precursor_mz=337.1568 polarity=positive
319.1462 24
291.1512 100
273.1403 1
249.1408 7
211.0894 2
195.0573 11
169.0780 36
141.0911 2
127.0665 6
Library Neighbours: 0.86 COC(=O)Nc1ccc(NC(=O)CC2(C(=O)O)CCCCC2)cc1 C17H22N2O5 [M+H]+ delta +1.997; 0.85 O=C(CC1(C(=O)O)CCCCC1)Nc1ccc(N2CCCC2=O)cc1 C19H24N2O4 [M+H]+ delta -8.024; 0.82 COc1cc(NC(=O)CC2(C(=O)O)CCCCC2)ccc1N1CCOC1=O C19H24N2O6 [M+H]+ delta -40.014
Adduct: [M+H]+
Formula: C17H21FN2O4
Precursor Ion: C17H22FN2O4+
Smiles: CC(=O)Nc1cc(NC(=O)CC2(C(=O)O)CCCCC2)ccc1F
Instrument: Bruker timsTOF Pro 2
Collision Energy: 20 eV
Ccs: 182.8
